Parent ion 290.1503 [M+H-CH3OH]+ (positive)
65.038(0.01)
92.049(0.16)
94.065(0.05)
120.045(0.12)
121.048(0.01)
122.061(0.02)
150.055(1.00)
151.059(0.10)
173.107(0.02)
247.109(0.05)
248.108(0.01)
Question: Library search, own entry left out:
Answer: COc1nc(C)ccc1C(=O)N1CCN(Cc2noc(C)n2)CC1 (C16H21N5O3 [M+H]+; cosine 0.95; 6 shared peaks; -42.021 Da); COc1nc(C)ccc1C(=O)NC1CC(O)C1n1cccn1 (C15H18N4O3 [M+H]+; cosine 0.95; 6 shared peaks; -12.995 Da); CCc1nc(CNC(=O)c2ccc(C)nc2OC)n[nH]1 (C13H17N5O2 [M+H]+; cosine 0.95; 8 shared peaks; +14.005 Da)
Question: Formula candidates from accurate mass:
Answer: C16H23N3O4 (+1.2 ppm), C14H28FN3S2 (-5.1 ppm), C14H20FN7O (-6.5 ppm), C7H22F3N9S (+6.7 ppm); 25 CHNOPSFCl formulas within 10 ppm
Question: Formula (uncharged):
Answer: C16H23N3O4
Question: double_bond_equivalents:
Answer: 7
Question: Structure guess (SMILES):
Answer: CNC(=O)C1(COC)CCCN1C(=O)c1ccc(C)nc1OC
Question: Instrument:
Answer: Bruker timsTOF Pro 2
Question: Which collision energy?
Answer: 40 eV
Question: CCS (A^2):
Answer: 165.0
